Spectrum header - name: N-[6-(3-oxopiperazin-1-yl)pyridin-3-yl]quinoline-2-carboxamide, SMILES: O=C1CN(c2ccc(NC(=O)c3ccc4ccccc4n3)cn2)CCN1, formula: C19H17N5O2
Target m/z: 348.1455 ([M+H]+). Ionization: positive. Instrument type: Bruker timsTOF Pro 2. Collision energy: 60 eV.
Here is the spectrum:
dominant (above 30% of base peak): [162.0665,130.0655,128.0499]
intermediate (5-30%): [119.0245,160.0507,136.0513,148.0509]
minor (below 5%): [135.0555]
